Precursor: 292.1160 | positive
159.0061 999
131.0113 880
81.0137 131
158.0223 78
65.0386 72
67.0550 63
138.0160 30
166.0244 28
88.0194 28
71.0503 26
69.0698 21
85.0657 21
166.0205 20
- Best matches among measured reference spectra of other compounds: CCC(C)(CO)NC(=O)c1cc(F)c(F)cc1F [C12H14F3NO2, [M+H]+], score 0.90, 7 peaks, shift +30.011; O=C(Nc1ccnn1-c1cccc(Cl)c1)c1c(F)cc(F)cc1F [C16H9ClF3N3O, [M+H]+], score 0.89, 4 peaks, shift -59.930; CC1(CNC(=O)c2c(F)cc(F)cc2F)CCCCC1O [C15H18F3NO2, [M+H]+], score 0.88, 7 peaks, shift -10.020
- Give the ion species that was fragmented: [M+H]+
- MolecularFormula: C13H16F3NO3
- Precursor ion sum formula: C13H17F3NO3+
- Label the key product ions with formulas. 159.0061 C7H2F3O+, 158.0223 C7H3F3N+, 131.0113 C6H2F3+
- Predicted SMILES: COCC(C)(CCO)NC(=O)c1cc(F)c(F)cc1F
- Name: 2,4,5-trifluoro-N-(4-hydroxy-1-methoxy-2-methylbutan-2-yl)benzamide
- Instrument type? Bruker timsTOF Pro 2
- Collision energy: 60 eV
- Collision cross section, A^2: 157.6
